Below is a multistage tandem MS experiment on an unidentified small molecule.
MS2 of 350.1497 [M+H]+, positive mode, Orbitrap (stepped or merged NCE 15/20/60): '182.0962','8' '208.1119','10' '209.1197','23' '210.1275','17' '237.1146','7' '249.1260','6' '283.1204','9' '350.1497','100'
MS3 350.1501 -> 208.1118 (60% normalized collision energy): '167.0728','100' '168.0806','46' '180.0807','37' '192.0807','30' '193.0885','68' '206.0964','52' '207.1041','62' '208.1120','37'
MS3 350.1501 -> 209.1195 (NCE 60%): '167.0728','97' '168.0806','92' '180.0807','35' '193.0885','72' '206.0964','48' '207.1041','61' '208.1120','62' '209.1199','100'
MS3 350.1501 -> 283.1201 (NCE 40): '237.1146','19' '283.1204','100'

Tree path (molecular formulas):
C20H20N3O3+ -(C5H6N2O3)-> C15H14N+
C20H20N3O3+ -(C5H5N2O3)-> C15H15N+
C20H20N3O3+ -(C3H3N2)-> C17H17NO3+
{"formula": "C20H19N3O3", "name": "rac-(2R,3R)-2-(5-{3-[(1H-pyrazol-1-yl)methyl]phenyl}pyridin-3-yl)oxolane-3-carboxylic acid", "smiles": "c1cnn(Cc2cccc(-c3cncc(C4OCCC4C(=O)O)c3)c2)c1"}
